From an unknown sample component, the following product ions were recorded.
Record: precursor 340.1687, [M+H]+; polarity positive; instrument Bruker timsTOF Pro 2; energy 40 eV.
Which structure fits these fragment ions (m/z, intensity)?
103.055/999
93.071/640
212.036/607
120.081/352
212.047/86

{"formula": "C16H25N3O3S", "smiles": "Cc1cc(S(N)(=O)=O)cc(C(=O)N2CC(C)N(C)CC2C)c1C", "name": "3,4-dimethyl-5-(2,4,5-trimethylpiperazine-1-carbonyl)benzene-1-sulfonamide"}
